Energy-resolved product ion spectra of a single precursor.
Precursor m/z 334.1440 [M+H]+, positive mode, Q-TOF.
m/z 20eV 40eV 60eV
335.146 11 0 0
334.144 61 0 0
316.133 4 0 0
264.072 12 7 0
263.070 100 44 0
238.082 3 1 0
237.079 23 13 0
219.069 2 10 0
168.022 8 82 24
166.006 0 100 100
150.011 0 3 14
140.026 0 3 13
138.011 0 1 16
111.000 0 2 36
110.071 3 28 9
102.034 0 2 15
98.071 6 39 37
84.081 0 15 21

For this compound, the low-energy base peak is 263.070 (C12H12ClN4O+) and the high-energy base peak is 166.006 (C8H5ClNO+).
1. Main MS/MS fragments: 263.070 C12H12ClN4O+, 237.079 C12H14ClN2O+, 168.022 C8H7ClNO+, 166.006 C8H5ClNO+, 150.011 C8H5ClN+, 140.026 C7H7ClN+, 138.011 C7H5ClN+, 111.000 C6H4Cl+
2. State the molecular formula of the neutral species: C16H20ClN5O
3. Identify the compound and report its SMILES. Cc1nnc(CNc2ccc(Cl)cc2C(=O)N2CCCC2)n1C
4. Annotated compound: 4-chloro-N-[(4,5-dimethyl-4H-1,2,4-triazol-3-yl)methyl]-2-(pyrrolidine-1-carbonyl)aniline
